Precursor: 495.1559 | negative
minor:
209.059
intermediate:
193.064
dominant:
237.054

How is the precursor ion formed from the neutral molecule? [M-H]-
Which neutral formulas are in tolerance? C16H31F2N2O11P (-0.4 ppm), C29H24N2O6 (-0.5 ppm), C26H25FN2O7 (-2.8 ppm), C29H27ClF2O3 (+3.0 ppm), C19H25FN8O5S (-4.2 ppm); 194 CHNOPSFCl formulas within 5 ppm
What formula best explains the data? C29H24N2O6
What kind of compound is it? Neoflavonoids
Record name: EiM07-19711
Can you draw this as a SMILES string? CC(Oc1ccc2c(-c3ccccc3)cc(=O)oc2c1)C(=O)NC(Cc1c[nH]c2ccccc12)C(=O)O
MS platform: Orbitrap ID-X
Energy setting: 60% (normalized)
